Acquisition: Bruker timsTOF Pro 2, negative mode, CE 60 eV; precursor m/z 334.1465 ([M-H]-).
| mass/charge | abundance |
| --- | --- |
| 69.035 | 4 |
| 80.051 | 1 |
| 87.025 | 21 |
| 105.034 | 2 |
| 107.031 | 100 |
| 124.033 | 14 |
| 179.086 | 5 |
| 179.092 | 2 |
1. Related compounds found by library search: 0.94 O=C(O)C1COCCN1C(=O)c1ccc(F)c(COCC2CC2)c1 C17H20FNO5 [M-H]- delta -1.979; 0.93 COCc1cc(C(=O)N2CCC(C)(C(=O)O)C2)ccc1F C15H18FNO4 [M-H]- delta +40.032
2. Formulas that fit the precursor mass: C18H22FNO4 (+1.5 ppm), C19H23F2NS (+5.5 ppm), C14H18FN7O2 (+9.5 ppm); 40 CHNOPSFCl formulas within 10 ppm
3. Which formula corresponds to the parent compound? C18H22FNO4
4. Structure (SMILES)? C1CC1COCc1cc(C(=O)N2CCCC(C(=O)O)C2)ccc1F
